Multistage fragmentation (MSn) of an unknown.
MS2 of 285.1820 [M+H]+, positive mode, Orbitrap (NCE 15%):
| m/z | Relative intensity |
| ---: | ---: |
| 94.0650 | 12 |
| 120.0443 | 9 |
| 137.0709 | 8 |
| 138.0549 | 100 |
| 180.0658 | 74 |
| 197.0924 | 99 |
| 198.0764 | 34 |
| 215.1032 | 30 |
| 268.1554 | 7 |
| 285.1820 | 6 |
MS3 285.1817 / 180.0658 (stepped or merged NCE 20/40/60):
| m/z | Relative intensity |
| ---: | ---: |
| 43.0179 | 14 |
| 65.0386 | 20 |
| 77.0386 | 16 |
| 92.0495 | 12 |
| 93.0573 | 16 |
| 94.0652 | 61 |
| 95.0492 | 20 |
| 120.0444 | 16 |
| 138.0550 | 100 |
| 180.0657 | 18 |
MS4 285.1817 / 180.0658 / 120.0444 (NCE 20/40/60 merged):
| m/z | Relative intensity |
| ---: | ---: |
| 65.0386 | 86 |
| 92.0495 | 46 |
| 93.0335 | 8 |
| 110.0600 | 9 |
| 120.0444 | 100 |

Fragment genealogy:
C14H25N2O4+, minus C5H15NO gives C9H10NO3+, minus C2H4O2 gives C7H6NO+
formula: C14H24N2O4
name: Oseltamivir acid
smiles: CCC(CC)OC1C=C(C(=O)O)CC(N)C1NC(C)=O
